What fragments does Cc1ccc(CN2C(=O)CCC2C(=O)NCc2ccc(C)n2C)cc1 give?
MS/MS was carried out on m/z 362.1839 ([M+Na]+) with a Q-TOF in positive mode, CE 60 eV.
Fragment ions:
strong (>30%): 108.081
medium (5-30%): 93.057 79.054
weak (<5%): 93.054 164.118 106.066 109.079
